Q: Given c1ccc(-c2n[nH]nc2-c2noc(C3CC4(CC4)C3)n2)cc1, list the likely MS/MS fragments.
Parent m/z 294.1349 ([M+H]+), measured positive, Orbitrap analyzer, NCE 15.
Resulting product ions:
FAINT: 163.0870 / 108.0809 / 212.0825 | MODERATE: 158.0715 / 109.0649 / 67.0543 / 79.0543 / 186.0777 | INTENSE: 81.0699 / 131.0605 / 294.1357
